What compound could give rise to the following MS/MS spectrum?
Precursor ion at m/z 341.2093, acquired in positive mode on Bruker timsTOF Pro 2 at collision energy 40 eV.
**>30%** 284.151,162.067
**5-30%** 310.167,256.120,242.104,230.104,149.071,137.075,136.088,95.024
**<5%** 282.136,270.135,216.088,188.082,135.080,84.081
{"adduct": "[M+H]+", "neutral_mass": "340.2012", "precursor_ion": "C18H25N6O+", "fragments": "284.151 C15H18N5O+; 230.104 C11H12N5O+; 162.067 C8H8N3O+; 149.071 C8H9N2O+; 136.088 C7H10N3+", "formula": "C18H24N6O", "name": "1-(cyclopropylmethyl)-N-[6-(4-methylpiperazin-1-yl)pyridin-3-yl]-1H-pyrazole-4-carboxamide", "smiles": "CN1CCN(c2ccc(NC(=O)c3cnn(CC4CC4)c3)cn2)CC1"}
